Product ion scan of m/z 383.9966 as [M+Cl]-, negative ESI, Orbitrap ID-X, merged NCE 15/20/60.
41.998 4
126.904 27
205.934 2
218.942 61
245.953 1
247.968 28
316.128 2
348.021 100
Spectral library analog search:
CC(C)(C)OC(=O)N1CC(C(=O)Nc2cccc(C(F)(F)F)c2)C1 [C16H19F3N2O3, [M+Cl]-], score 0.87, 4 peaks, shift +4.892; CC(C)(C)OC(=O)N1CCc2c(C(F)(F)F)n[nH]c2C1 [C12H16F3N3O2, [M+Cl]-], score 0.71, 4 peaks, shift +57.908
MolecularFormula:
C11H16IN3O2
Write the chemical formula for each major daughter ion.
348.021 C11H15IN3O2-, 247.968 C6H7IN3-, 218.942 C5H4IN2-
Which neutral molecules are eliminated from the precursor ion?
ClH (hydrogen chloride) to 348.021
Diagnostic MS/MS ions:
126.904 = iodide, 41.998 = cyanate
Which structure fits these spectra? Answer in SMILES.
c1(I)nc2c([nH]1)CN(C(=O)OC(C)(C)C)CC2
